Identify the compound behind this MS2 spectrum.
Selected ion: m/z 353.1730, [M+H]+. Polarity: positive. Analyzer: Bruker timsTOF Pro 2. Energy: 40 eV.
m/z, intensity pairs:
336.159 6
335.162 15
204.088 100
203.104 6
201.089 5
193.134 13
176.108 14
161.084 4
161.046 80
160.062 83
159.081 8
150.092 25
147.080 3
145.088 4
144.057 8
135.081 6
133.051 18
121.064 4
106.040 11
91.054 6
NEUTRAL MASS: 352.1648
PRECURSOR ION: C18H21N6O2+
FRAGMENTS: 335.162 C18H19N6O+, 204.088 C9H10N5O+, 193.134 C11H17N2O+, 176.108 C11H14NO+, 161.046 C7H5N4O+, 160.062 C7H6N5+, 150.092 C9H12NO+, 133.051 C6H5N4+
NEUTRAL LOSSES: H2O (water) to 335.162
DIAGNOSTIC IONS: 91.054 = benzyl/tropylium
FORMULA: C18H20N6O2
RDBE: 12
GROUPS: amide; methoxy; secondary amine; benzene ring; piperazine; pyrimidine
SMILES: COc1ccccc1C1CN(C(=O)Cc2nc3ncccn3n2)CCN1
